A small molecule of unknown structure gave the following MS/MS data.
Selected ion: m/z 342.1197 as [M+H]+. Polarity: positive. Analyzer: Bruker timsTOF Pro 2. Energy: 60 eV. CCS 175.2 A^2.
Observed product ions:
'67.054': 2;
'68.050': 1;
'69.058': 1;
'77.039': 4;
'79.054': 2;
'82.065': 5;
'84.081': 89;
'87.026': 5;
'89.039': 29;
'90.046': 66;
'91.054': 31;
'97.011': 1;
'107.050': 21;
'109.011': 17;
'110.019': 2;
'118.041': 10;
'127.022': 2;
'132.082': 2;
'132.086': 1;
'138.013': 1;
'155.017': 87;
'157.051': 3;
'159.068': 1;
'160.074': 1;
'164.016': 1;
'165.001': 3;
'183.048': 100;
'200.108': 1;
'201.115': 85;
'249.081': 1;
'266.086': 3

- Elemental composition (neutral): C16H23NO3S2
- What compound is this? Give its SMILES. CCS(=O)(=O)c1cccc(CC(=O)N2CCCC2CSC)c1
